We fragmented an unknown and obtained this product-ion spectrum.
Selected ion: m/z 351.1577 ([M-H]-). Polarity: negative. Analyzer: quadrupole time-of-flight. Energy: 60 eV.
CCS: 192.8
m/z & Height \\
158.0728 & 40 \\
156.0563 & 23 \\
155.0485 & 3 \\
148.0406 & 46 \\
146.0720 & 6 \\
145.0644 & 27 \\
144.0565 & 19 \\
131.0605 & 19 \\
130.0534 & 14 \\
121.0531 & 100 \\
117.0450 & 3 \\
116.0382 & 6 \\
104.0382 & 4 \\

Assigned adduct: [M-H]-. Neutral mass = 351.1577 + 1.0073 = 352.1650 Da.
Elemental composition C18H20N6O2 (+0.6 ppm, RDBE 12), picked from 59 formulas within 10 ppm.
Key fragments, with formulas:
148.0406 C8H6NO2-, loss of C10H13N5
144.0565 C8H6N3-, loss of C10H13N3O2
131.0605 C8H7N2-, loss of C10H12N4O2
130.0534 C8H6N2-, loss of C10H13N4O2
117.0450 C7H5N2-, loss of C11H14N4O2
These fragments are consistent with N-(2-methoxy-5-methylphenyl)-2-{[3-(5-methyl-1H-1,2,3,4-tetrazol-1-yl)phenyl]amino}acetamide, C18H20N6O2 (COc1ccc(C)cc1NC(=O)CNc1cccc(-n2nnnc2C)c1).
